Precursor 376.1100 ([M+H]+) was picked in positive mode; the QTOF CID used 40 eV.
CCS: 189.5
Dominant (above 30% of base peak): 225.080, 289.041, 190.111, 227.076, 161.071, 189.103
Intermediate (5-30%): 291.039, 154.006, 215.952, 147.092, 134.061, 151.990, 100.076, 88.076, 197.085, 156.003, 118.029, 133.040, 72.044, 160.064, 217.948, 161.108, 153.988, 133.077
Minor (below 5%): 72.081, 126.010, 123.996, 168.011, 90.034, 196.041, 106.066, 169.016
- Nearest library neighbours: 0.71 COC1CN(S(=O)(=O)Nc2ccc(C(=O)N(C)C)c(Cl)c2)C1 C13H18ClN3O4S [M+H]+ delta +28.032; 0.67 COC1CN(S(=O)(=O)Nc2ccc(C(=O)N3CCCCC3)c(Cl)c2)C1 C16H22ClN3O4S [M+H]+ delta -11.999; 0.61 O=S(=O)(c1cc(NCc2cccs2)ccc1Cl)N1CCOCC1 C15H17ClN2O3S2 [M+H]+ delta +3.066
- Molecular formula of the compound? C15H22ClN3O4S
- Give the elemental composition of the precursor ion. C15H23ClN3O4S+
- For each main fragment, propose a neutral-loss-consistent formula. 289.041 C11H14ClN2O3S+; 225.080 C11H14ClN2O+; 189.103 C11H13N2O+; 161.071 C9H9N2O+; 154.006 C7H5ClNO+
- Structural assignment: CCN(CC)C(=O)c1ccc(NS(=O)(=O)N2CC(OC)C2)cc1Cl
